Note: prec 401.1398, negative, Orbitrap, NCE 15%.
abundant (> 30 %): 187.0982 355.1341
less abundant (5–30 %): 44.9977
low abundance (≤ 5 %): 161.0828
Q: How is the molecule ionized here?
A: [M+HCOO]-
Q: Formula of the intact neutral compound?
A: C17H20N6OS
Q: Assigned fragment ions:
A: 355.1341 C17H19N6OS-
Q: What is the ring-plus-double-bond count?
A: 11
Q: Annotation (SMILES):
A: Cc1csc(C(C)NC(=O)N2CCN(c3ccc(C#N)cn3)CC2)n1
